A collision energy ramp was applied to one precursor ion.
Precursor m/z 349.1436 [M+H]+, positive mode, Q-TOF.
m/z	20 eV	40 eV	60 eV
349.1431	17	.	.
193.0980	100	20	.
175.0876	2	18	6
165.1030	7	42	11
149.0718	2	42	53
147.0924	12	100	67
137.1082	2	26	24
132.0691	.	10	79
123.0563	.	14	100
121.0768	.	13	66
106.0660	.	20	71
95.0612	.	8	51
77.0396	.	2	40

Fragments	193.0980 C10H13N2O2+, 165.1030 C9H13N2O+, 149.0718 C8H9N2O+, 147.0924 C9H11N2+, 137.1082 C8H13N2+, 132.0691 C8H8N2+, 121.0768 C7H9N2+, 106.0660 C7H8N+
Formula	C17H21ClN4O2
Smiles	CC(NC(=O)c1cn(C)nc1C1CCOCC1)c1ccc(Cl)cn1
